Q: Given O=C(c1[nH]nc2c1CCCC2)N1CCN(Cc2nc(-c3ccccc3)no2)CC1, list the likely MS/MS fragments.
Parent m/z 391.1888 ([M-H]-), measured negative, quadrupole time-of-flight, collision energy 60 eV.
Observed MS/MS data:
strong (>30%): 190.0991 [C10H12N3O-] 121.0771 [C7H9N2-]
medium (5-30%): 233.1429 [C12H17N4O-] 188.0830 [C10H10N3O-] 158.0497 148.0634 120.0820 119.0614 [C7H7N2-] 117.0454 [C7H5N2-]
weak (<5%): 245.1383 202.1021 178.0987 [C9H12N3O-] 176.0819 [C9H10N3O-] 149.0719 [C8H9N2O-] 118.0670 91.0323
